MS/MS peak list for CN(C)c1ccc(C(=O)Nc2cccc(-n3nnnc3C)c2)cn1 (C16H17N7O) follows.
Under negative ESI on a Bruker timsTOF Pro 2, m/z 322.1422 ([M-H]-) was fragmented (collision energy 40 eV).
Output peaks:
MZ: [104.0381, 121.0763, 145.0644, 157.0403, 158.0362, 172.0517, 278.1060, 279.1234]
rel_int: [120, 106, 908, 81, 725, 999, 425, 297]
annotation: ["C6H4N2-", "C7H9N2-", null, null, null, null, null, null]
Ion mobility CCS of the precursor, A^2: 183.3
